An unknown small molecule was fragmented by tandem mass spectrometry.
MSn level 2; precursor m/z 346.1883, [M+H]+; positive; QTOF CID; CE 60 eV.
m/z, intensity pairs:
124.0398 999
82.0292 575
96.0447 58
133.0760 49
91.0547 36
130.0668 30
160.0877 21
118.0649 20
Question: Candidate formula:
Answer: C17H23N5O3
Question: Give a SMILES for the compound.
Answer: COCc1n[nH]c(C2CN(C(=O)c3nc(C)oc3C)CC2C2CC2)n1
